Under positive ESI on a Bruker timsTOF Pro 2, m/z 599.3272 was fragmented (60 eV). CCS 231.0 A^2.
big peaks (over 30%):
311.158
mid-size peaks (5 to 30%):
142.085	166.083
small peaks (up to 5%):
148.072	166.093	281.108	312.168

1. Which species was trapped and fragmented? [2M+Na]+
2. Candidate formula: C13H24N2O5
3. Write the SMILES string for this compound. C1(C)CC(C(=O)O)CN(C(=O)NC(COC)COC)C1
